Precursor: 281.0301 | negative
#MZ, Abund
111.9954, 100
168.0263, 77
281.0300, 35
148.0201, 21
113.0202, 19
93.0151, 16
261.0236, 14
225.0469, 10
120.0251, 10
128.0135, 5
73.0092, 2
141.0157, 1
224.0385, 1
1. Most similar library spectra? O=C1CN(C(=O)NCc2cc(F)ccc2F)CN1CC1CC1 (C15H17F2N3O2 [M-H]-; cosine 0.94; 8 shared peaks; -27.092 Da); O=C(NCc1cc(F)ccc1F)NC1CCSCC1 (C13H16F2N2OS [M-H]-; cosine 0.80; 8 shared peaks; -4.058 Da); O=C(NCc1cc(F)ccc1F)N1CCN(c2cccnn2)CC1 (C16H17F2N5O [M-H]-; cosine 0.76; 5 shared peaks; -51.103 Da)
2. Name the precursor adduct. [M-H]-
3. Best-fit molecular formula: C13H9ClF2N2O
4. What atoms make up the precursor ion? C13H8ClF2N2O-
5. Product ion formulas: 261.0236 C13H7ClFN2O-, 225.0469 C13H6FN2O-, 168.0263 C8H4F2NO-, 148.0201 C8H3FNO-, 120.0251 C7H3FN-, 113.0202 C6H3F2-, 111.9954 C5H3ClN-, 93.0151 C6H2F-
6. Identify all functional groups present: amide; benzene ring; pyridine; aryl fluoride; aryl chloride
7. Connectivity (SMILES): O=C(NCc1ccc(F)cc1F)c1ccncc1Cl
8. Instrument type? Bruker timsTOF Pro 2
9. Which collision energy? stepped 20/40/60 eV
10. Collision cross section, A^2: 158.5
